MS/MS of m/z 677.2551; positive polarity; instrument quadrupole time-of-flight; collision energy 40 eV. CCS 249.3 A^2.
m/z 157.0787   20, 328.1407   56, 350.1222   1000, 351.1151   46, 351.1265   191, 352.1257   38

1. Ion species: [2M+Na]+
2. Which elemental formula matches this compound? C16H17N5O3
3. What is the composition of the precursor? C32H34N10NaO6+
